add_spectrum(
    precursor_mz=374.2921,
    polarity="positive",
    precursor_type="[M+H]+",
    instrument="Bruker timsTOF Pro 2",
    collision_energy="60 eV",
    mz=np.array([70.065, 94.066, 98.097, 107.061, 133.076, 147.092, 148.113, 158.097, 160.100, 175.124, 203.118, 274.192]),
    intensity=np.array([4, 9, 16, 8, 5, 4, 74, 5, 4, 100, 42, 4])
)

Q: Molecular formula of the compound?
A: C21H35N5O
Q: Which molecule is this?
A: N-[4-(4-methylpiperazin-1-yl)butan-2-yl]-2-(3-methylpiperidin-1-yl)pyridine-4-carboxamide
Q: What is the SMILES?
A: C1CN(CCC(C)NC(=O)c2ccnc(N3CCCC(C)C3)c2)CCN1C
